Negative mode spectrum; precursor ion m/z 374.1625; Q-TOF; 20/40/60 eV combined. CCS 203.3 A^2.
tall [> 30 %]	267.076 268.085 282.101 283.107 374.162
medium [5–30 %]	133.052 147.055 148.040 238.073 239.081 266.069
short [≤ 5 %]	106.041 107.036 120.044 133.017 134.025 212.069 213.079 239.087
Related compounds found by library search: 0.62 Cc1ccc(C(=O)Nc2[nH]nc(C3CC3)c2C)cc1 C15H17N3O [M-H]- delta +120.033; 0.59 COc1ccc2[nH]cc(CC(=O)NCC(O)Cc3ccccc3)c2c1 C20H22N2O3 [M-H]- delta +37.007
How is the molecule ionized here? [M-H]-
Calc. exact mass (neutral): 375.1695
What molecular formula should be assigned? C21H21N5O2
Precursor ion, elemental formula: C21H20N5O2-
Peak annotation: 283.107 C14H13N5O2-, 282.101 C14H12N5O2-, 268.085 C13H10N5O2-, 267.076 C13H9N5O2-, 266.069 C13H8N5O2-, 238.073 C12H8N5O-, 148.040 C8H6NO2-, 133.052 C6H5N4-
SMILES: COc1cc(CNc2cc(C)nc3ncnn23)ccc1OCc1ccccc1
